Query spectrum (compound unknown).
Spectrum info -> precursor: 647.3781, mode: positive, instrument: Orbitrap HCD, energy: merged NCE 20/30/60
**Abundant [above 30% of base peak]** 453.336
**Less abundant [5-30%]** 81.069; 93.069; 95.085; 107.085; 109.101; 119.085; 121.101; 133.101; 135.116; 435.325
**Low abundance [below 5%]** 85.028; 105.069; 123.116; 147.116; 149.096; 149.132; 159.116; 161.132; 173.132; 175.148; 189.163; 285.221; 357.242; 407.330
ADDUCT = [M+H]+
FORMULA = C36H54O10
CLASS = Lipids and lipid-like molecules / Prenol lipids
SMILES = CC1(C(=O)O)CCC2(C)CCC3(C)C(=CC(=O)C4C5(C)CCC(OC6OC(C(=O)O)C(O)C(O)C6O)C(C)(C)C5CCC43C)C2C1
NAME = Monoglucuronylglycyrrhetinic acid
REPORTED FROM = Glycyrrhiza uralensis, Glycyrrhiza inflata, Glycyrrhiza glabra
